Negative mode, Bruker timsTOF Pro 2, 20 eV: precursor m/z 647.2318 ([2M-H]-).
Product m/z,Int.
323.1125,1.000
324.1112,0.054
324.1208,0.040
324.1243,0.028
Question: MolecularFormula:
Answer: C15H15F3N4O
